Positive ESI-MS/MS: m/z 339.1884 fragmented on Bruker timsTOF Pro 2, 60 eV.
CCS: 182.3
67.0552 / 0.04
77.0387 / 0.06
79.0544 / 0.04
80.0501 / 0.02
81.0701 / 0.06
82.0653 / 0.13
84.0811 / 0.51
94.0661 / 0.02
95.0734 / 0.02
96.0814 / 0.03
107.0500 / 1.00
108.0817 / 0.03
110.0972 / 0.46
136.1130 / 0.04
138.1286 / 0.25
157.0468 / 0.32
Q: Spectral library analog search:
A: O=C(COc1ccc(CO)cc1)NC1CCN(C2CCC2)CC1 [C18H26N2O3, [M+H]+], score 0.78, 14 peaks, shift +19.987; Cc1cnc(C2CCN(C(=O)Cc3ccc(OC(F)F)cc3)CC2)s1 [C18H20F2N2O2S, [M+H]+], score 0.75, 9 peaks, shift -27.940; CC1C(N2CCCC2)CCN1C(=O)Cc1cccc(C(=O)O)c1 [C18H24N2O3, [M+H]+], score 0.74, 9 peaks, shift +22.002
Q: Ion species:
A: [M+H]+
Q: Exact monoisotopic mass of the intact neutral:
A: 338.1806
Q: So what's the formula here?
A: C18H24F2N2O2
Q: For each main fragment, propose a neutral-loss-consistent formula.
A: 157.0468 C8H7F2O+, 138.1286 C9H16N+, 110.0972 C7H12N+, 84.0811 C5H10N+, 82.0653 C5H8N+
Q: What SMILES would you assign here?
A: O=C(Cc1ccc(OC(F)F)cc1)NC1CCN(C2CCC2)CC1
